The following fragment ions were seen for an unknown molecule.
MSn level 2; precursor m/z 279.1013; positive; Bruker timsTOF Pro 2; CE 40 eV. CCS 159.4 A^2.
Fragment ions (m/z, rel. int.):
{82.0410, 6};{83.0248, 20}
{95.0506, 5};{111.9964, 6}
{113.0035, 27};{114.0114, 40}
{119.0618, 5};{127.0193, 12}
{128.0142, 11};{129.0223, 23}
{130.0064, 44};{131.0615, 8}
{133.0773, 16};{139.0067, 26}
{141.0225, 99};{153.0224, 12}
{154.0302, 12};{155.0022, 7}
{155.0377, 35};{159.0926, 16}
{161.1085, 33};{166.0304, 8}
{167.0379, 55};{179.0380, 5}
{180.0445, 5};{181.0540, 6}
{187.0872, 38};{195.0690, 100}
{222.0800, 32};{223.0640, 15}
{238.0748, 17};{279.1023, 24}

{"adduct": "[M+H]+", "neutral_mass": "278.0934", "precursor_ion": "C13H16ClN4O+", "fragments": "195.0690 C10H12ClN2+, 167.0379 C8H8ClN2+, 141.0225 C6H6ClN2+", "formula": "C13H15ClN4O", "rdbe": "8", "groups": "aniline nitrogen; pyridine; piperidine; aryl chloride", "smiles": "Cc1noc(C2CCCN(c3ccncc3Cl)C2)n1"}
